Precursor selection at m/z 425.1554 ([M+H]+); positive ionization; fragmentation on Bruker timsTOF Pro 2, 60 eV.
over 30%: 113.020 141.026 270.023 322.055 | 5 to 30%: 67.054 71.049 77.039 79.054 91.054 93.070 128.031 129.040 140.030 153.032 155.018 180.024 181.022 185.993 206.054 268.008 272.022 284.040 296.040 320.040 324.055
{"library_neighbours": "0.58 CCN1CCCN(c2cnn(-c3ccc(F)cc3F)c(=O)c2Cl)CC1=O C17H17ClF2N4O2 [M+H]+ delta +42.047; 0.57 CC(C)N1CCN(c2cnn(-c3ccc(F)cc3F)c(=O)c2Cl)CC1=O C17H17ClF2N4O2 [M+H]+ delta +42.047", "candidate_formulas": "C22H27Cl2FN2O (-0.8 ppm), C20H23ClF2N4O2 (+0.9 ppm), C19H28Cl2F2N2O2 (-3.5 ppm), C17H29ClF4O3S (+4.5 ppm), C13H22F2N8O4S (+6.7 ppm); 213 CHNOPSFCl formulas within 10 ppm", "formula": "C20H23ClF2N4O2", "smiles": "NC1CCCOC1C1CCN(c2cnn(-c3ccc(F)cc3F)c(=O)c2Cl)CC1"}
